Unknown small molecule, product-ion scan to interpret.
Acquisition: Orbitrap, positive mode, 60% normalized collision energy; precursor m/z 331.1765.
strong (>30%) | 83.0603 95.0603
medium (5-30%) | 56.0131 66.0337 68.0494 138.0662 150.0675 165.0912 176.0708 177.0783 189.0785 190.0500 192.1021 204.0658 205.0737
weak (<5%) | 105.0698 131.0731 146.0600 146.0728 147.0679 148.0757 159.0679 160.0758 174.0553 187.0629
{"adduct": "[M+H]+", "neutral_mass": "330.1692", "precursor_ion": "C17H23N4O3+", "fragments": "165.0912 C10H13O2+; 95.0603 C5H7N2+; 83.0603 C4H7N2+", "formula": "C17H22N4O3", "rdbe": "9", "groups": "methoxy; urea; benzene ring; pyrazole", "smiles": "O(C)c1cc2c(cc1OC)CCN(C(=O)NCc1cn[nH]c1C)C2"}
